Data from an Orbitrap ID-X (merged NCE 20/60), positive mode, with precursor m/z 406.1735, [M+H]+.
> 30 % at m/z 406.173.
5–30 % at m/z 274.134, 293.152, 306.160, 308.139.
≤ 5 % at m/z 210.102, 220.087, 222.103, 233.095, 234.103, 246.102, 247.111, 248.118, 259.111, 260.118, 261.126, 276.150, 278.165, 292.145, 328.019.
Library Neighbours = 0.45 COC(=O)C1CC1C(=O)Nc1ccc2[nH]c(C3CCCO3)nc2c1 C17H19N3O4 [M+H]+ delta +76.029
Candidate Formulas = C21H22F3N3O2 (-0.5 ppm), C16H23ClF3N7 (+1.6 ppm), C12H25F2N5O8 (-2.2 ppm), C17H29FN3O3PS (+2.7 ppm), C18H23N5O6 (+3.4 ppm); 60 CHNOPSFCl formulas within 5 ppm
Formula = C21H22F3N3O2
Fragments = 308.139 C18H18N3O2+, 306.160 C19H20N3O+, 274.134 C18H16N3+
Groups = methoxy; nitrile; benzene ring; pyridine; trifluoromethyl
Smiles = COc1ccc(-c2c(C#N)c(N)nc3c2CCCCC3)cc1COCC(F)(F)F
